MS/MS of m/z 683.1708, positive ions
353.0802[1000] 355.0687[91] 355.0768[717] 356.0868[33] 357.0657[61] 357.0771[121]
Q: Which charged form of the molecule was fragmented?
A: [2M+Na]+
Q: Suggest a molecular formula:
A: C15H20Cl2N2O2
Q: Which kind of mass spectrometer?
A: Bruker timsTOF Pro 2
Q: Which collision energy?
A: 20 eV
Q: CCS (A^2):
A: 253.0
